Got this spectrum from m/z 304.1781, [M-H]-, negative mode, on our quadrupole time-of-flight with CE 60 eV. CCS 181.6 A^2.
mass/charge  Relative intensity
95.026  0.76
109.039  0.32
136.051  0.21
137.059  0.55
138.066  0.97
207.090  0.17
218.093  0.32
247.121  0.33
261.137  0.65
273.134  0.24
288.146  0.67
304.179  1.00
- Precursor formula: C15H22N5O2-
- Major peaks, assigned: 288.146 C14H18N5O2-; 261.137 C13H17N4O2-; 247.121 C12H15N4O2-; 138.066 C6H8N3O-; 95.026 C4H3N2O-
- Can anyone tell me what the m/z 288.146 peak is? C14H18N5O2-
- Neutral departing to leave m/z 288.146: CH4
- Predicted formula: C15H23N5O2
- Structure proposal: CN(C)c1nc(O)cc(C(=O)N2CCC3(CCNCC3)C2)n1
- Name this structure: 6-{2,8-diazaspiro[4.5]decane-2-carbonyl}-2-(dimethylamino)pyrimidin-4-ol
